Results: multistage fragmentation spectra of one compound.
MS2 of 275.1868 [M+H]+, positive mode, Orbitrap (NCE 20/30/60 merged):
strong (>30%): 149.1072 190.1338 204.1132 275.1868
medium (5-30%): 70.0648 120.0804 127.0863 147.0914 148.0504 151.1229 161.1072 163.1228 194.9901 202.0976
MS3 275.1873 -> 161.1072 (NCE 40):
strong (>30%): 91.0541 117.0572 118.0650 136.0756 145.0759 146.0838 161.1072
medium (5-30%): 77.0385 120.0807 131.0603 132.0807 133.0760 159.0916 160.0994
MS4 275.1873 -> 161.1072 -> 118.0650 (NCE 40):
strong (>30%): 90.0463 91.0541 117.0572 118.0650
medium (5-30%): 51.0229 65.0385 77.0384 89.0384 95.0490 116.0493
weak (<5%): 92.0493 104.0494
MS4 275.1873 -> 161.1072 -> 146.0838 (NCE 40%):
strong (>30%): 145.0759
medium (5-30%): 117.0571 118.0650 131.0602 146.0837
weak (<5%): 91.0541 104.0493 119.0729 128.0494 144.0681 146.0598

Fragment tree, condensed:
C15H23N4O+ -(C5H10N2O)-> C10H13N2+ -(C2H5N)-> C8H8N+
C15H23N4O+ -(C5H10N2O)-> C10H13N2+ -(CH3)-> C9H10N2+
{"formula": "C15H22N4O", "smiles": "C=CCNC(=O)CN1CCc2ccnc(N(C)C)c2C1"}
